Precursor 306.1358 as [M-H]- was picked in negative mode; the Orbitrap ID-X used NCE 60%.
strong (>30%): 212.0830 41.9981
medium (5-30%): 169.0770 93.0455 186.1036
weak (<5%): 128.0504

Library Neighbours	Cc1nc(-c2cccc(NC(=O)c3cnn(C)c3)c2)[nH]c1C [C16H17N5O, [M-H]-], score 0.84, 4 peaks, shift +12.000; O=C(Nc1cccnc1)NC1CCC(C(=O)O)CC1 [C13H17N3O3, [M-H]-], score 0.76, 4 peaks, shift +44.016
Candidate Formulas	C17H17N5O (-0.8 ppm), C9H19ClFN9 (-1.7 ppm), C12H17F4N5 (+3.5 ppm), C14H23F2NO2S (+4.3 ppm), C14H18FN5O2 (-4.5 ppm); 12 CHNOPSFCl formulas within 5 ppm
Formula	C17H17N5O
Smiles	Cc1cnc(C(=O)Nc2cccc(-c3nc(C)c(C)[nH]3)c2)cn1
